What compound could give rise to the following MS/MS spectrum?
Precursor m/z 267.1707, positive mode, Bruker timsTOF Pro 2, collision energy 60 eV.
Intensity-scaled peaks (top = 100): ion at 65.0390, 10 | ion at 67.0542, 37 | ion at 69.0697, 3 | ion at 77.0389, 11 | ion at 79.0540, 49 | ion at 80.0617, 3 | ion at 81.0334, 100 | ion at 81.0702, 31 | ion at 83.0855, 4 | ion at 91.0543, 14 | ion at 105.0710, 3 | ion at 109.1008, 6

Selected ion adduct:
[M+H]+
Assigned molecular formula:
C14H22N2O3
Which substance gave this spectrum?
1-[(furan-3-yl)methyl]-3-{[(2R,3R)-2-(propan-2-yl)oxolan-3-yl]methyl}urea
Which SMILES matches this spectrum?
CC(C)C1OCCC1CNC(=O)NCc1ccoc1
